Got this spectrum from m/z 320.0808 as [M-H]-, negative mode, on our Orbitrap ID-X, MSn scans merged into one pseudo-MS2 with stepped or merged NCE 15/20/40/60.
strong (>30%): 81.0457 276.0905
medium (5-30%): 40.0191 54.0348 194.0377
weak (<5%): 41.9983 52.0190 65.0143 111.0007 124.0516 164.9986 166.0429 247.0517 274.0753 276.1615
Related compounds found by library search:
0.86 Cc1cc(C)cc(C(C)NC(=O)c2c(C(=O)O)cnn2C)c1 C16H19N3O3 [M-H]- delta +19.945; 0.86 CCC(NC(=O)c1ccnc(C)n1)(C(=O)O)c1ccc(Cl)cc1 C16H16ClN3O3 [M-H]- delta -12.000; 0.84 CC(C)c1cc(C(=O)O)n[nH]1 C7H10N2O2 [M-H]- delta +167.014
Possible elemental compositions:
C15H16ClN3O3 (+0.2 ppm), C10H13F2N5O5 (-1.2 ppm), C11H14F3N5OS (+3.0 ppm), C13H15N5O3S (-4.6 ppm); 32 CHNOPSFCl formulas within 5 ppm
Proposed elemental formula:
C15H16ClN3O3
Q: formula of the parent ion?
C15H15ClN3O3-
Write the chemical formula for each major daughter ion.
276.0905 C14H15ClN3O-; 194.0377 C10H9ClNO-; 81.0457 C4H5N2-; 54.0348 C3H4N-
What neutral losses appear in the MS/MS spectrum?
CO2 (carbon dioxide) to 276.0905
Rings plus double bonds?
9
What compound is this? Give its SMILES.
CCC(NC(=O)c1cc(C)[nH]n1)(C(=O)O)c1ccc(Cl)cc1
